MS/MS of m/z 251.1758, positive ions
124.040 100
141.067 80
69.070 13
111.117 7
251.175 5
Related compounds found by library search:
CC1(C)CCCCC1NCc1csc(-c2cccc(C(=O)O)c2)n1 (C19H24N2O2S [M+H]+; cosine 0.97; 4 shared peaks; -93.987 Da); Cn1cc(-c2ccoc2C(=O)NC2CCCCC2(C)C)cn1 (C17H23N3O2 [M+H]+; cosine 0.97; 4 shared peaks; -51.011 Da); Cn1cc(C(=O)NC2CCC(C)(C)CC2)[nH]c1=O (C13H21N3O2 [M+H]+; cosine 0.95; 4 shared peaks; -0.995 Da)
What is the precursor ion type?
[M+H]+
Which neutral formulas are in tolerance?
C7H22N8S (-1.2 ppm), C14H22N2O2 (+1.6 ppm), C11H23FN2O3 (-3.0 ppm), C13H27ClO2 (-5.7 ppm); 7 CHNOPSFCl formulas within 10 ppm
What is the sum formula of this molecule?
C14H22N2O2
Peak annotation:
141.067 C6H9N2O2+, 124.040 C6H6NO2+, 111.117 C8H15+, 69.070 C5H9+
Compute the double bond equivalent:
5
Putative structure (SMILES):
CCc1ocnc1C(=O)NC1CCCC(C)CC1
MS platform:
Bruker timsTOF Pro 2
Which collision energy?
20 eV
CCS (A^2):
159.8
